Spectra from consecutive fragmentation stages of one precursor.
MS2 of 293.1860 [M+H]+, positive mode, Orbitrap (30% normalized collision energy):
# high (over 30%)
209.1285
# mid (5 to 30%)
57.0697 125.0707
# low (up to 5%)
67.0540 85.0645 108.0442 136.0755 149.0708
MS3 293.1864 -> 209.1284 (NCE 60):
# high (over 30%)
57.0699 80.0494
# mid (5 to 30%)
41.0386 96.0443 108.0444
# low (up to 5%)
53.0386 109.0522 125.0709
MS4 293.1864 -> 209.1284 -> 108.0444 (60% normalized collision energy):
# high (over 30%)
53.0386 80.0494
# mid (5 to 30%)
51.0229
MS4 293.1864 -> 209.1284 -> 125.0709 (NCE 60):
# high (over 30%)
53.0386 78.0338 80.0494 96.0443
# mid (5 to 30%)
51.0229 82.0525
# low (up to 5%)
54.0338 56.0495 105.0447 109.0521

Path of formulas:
C16H25N2O3+ -(C5H8O)-> C11H17N2O2+ -(C5H11NO)-> C6H6NO+
C16H25N2O3+ -(C5H8O)-> C11H17N2O2+ -(C5H8O)-> C6H9N2O+
Formula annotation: C16H24N2O3
Give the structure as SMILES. CC(C)(C)C(=O)NCc1ccnc(OC2CCOCC2)c1
